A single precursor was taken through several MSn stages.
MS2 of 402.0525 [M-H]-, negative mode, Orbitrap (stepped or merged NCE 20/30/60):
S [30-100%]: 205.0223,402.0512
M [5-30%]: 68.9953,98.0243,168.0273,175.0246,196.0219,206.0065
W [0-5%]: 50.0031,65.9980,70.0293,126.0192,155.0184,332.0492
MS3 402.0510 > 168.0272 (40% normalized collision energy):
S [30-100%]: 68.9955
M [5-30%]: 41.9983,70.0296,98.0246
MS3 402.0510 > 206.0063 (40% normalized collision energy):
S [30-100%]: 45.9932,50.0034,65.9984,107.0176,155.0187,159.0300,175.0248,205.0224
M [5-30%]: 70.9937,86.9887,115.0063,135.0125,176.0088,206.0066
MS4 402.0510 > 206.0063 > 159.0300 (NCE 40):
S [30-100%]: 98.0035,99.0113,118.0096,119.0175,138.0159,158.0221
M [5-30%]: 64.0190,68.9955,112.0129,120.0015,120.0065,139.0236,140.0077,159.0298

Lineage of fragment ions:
C13H10F6N3O5- -(C5H6F4N2O4)-> C8H4F2NO-
Q: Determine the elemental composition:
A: C13H11F6N3O5
Q: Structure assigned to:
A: Topilutamide
Q: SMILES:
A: CC(O)(CNC(=O)C(F)(F)F)C(=O)Nc1ccc([N+](=O)[O-])c(C(F)(F)F)c1
